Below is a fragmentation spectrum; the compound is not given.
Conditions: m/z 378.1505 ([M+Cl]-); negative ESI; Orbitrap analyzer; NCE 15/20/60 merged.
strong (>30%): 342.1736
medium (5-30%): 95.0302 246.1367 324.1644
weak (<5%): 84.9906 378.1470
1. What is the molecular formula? C18H22FN5O
2. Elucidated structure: c1(C(=O)Nc2c(C)nc(N3CCN(C)CC3)nc2C)cccc(F)c1
